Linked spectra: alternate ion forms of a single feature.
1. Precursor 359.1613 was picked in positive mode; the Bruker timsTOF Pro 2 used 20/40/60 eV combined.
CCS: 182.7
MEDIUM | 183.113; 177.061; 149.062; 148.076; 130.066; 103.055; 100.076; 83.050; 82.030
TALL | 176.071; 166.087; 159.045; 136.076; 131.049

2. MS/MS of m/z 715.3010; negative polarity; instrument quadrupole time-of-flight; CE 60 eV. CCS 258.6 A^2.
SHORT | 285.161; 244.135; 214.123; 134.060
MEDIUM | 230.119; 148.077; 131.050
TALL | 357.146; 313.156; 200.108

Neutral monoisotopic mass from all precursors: 358.1540 from 359.1613 as [M+H]+; 358.1541 from 715.3010 as [2M-H]-.
What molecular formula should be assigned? C19H22N2O5
Assign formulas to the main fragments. from the [2M-H]- precursor, 357.146 C19H21N2O5-, 313.156 C18H21N2O3-, 230.119 C14H16NO2-, 200.108 C13H14NO-, 148.077 C9H10NO-
What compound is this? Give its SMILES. Cc1cc(C2(NC(=O)CCc3ccccc3C(=O)O)CCOCC2)on1
